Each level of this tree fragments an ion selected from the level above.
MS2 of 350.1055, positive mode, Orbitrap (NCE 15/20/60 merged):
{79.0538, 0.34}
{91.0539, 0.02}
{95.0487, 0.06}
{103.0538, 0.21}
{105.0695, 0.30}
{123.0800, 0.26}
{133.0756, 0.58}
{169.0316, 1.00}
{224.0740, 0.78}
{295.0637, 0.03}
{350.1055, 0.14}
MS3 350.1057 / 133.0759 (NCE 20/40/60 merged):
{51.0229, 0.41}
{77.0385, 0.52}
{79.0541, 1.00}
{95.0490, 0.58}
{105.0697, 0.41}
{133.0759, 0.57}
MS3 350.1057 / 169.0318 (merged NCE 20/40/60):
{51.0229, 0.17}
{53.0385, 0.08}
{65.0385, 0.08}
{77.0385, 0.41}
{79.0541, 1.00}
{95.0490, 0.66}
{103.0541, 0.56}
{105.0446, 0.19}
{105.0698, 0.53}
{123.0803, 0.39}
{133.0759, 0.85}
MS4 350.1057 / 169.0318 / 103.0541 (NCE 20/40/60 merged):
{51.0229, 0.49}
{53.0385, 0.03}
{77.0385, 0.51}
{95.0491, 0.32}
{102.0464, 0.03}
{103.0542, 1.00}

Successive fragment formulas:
C17H20NO5S+, minus C9H11NO3 gives C8H9O2S+, minus H2O2S gives C8H7+
Adduct	[M+H]+
Formula	C17H19NO5S
Smiles	CCc1ccc(S(=O)(=O)N2CC(Oc3cc(C)oc(=O)c3)C2)cc1
